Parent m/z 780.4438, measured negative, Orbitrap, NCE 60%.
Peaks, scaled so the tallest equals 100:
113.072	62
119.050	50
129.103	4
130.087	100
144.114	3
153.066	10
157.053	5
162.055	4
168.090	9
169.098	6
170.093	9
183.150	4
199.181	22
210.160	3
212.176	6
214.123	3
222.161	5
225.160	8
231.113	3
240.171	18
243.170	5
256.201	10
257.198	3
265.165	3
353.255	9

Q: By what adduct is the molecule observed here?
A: [M+Cl]-
Q: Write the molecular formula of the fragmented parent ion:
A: C38H63ClN7O8-
Q: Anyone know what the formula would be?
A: C38H63N7O8
Q: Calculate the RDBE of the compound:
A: 11
Q: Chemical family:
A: Organic acids and derivatives > Carboxylic acids and derivatives > Amino acids, peptides, and analogues
Q: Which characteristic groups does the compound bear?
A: carboxylic acid, amide, phenol, primary amine, benzene ring, pyrrolidine
Q: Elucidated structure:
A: CCC(C)C(NC(=O)C(Cc1ccc(O)cc1)NC(=O)C1CCCN1C(=O)C(NC(=O)C(N)CCCCN)C(C)CC)C(=O)NC(CC(C)C)C(=O)O
Q: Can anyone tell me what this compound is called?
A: Neuromedin N
